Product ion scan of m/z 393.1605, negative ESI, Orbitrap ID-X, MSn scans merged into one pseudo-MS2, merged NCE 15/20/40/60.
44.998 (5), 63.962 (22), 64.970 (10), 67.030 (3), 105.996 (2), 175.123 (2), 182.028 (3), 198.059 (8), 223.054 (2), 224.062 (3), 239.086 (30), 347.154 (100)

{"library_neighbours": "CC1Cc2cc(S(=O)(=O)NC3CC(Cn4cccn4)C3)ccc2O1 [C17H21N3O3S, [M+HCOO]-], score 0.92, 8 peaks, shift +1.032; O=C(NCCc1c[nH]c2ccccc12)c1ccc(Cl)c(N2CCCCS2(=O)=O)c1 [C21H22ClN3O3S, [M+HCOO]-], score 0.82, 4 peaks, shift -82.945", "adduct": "[M+HCOO]-", "candidate_formulas": "C17H24N4O2S (+0.9 ppm), C25H20N2 (-1.0 ppm), C15H26FN2O4P (+2.5 ppm); 27 CHNOPSFCl formulas within 5 ppm", "formula": "C17H24N4O2S", "fragments": "347.154 C17H23N4O2S-, 239.086 C11H15N2O2S-, 198.059 C9H12NO2S-, 64.970 HO2S-, 63.962 O2S-", "groups": "aniline nitrogen, sulfonamide, benzene ring, pyrazole", "smiles": "Cc1ccc(S(=O)(=O)NC2CC(Cn3cccn3)C2)cc1N(C)C"}
